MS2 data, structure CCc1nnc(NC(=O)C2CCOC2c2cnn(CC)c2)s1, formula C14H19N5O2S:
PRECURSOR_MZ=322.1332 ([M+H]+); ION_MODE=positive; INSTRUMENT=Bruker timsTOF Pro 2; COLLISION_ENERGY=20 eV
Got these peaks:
130.0442 551 C4H8N3S+
156.0234 999 C5H6N3OS+
158.0190 43
165.1032 48 C9H13N2O+
167.1185 688 C9H15N2O+
193.0982 827 C10H13N2O2+
226.0632 35 C9H12N3O2S+
322.1328 88 C14H20N5O2S+
